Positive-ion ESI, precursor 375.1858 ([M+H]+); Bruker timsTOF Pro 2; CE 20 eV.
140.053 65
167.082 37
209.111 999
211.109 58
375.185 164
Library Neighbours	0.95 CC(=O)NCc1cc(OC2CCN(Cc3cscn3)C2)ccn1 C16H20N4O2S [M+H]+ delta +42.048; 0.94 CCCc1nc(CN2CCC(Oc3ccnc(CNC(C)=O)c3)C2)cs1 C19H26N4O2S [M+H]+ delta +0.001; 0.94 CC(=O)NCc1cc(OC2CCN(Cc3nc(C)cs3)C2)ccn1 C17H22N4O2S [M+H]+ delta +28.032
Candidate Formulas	C20H32Cl2O2 (+1.6 ppm), C19H26N4O2S (+2.3 ppm), C15H31FO7S (+2.9 ppm); 78 CHNOPSFCl formulas within 10 ppm
Formula	C19H26N4O2S
Groups	amide, tertiary amine, pyridine, pyrrolidine, thiazole
Smiles	CC(=O)NCc1cc(OC2CCN(Cc3csc(C(C)C)n3)C2)ccn1
